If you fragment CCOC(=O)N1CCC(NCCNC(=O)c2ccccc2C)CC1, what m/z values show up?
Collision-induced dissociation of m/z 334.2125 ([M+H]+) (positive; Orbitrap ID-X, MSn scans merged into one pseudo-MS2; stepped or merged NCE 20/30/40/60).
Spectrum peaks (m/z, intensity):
    162.091:999 (C10H12NO+)
    91.054:702 (C7H7+)
    119.049:622 (C8H7O+)
    65.039:263 (C5H5+)
    334.213:127 (C18H28N3O3+)
    109.065:89
    84.081:43 (C5H10N+)
    128.071:22 (C6H10NO2+)
